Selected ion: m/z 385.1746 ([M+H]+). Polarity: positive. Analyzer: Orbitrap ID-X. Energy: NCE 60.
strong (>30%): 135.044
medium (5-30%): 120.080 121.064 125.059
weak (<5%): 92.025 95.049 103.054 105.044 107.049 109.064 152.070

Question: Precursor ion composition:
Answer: C21H25N2O5+
Question: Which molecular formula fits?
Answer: C21H24N2O5
Question: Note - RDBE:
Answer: 11
Question: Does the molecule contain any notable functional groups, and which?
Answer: ester; amide; methoxy; benzene ring
Question: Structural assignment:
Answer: COC(=O)C(Cc1ccccc1)NC(=O)CCNC(=O)c1cccc(OC)c1
